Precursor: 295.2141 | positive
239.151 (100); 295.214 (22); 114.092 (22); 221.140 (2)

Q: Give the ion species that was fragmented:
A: [M+H]+
Q: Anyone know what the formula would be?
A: C15H26N4O2
Q: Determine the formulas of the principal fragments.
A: 239.151 C11H19N4O2+, 114.092 C6H12NO+
Q: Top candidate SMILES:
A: Cc1cc(NC(=O)CN2CCC(O)CC2)n(C(C)(C)C)n1
Q: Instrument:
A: Bruker timsTOF Pro 2
Q: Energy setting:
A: 20 eV
Q: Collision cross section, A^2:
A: 177.2
